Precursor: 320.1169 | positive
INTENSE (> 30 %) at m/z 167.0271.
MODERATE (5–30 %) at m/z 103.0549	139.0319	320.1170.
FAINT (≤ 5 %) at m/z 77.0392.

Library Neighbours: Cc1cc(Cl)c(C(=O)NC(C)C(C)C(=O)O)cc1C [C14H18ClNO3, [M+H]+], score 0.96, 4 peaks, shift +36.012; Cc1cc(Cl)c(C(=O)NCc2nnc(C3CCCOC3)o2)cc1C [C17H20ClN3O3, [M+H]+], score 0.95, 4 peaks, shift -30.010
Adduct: [M+H]+
Formula: C16H18ClN3O2
Rdbe: 9
Groups: amide, benzene ring, pyrrolidine, aryl chloride
Smiles: Cc1noc(C2CCN(C(=O)c3cc(C)c(C)cc3Cl)C2)n1
Instrument: Bruker timsTOF Pro 2
Collision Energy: stepped 20/40/60 eV
Ccs: 173.6
